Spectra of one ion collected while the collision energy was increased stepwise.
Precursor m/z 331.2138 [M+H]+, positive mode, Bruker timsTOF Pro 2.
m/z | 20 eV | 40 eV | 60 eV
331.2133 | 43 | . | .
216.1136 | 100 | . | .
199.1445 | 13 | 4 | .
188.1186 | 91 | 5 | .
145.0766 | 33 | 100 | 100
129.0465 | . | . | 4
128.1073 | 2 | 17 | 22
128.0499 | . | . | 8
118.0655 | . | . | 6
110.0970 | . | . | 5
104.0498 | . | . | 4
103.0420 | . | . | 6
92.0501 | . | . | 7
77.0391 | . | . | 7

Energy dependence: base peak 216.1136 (C12H14N3O+) at low CE -> 145.0766 (C9H9N2+) at high CE.
- What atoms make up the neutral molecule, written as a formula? C18H26N4O2
- Compound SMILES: CC1CN(C(=O)CN(C)Cc2nc3ccccc3n2C)CC(C)O1
